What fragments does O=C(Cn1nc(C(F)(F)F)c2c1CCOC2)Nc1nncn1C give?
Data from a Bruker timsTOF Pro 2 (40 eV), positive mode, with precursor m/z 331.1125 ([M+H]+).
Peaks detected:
**+++ > 30 %** 99.067 [C3H7N4+]	175.048 [C7H6F3N2+]	205.059 [C8H8F3N2O+]
**++ 5–30 %** 111.067 [C4H7N4+]	125.046 [C4H5N4O+]	148.037	177.064 [C7H8F3N2+]	187.048 [C8H6F3N2+]	203.043 [C8H6F3N2O+]	233.053 [C9H8F3N2O2+]
**+ ≤ 5 %** 128.031	155.042 [C7H5F2N2+]	157.058 [C7H7F2N2+]	158.042 [C7H6F2NO+]	167.042 [C8H5F2N2+]	189.064 [C8H8F3N2+]	213.047 [C9H7F2N2O2+]
Ion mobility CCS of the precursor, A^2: 169.5
